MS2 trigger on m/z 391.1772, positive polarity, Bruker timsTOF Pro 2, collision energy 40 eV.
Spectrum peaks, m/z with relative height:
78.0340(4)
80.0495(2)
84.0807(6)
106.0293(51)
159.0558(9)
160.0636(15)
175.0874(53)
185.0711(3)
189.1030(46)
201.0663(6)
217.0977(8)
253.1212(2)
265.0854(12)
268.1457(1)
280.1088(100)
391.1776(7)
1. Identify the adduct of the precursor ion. [M+H]+
2. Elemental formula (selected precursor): C22H23N4O3+
3. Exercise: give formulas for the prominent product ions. 280.1088 C16H14N3O2+, 217.0977 C12H13N2O2+, 189.1030 C11H13N2O+, 175.0874 C10H11N2O+, 160.0636 C9H8N2O+, 159.0558 C9H7N2O+, 106.0293 C6H4NO+, 84.0807 C5H10N+
4. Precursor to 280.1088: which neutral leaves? C6H9NO
5. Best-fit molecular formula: C22H22N4O3
6. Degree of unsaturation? 14
7. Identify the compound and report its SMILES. COc1ccc(NC(=O)C2CCCCN2C(=O)c2cccnc2)c2cccnc12
8. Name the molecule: N-(8-methoxyquinolin-5-yl)-1-(pyridine-3-carbonyl)piperidine-2-carboxamide
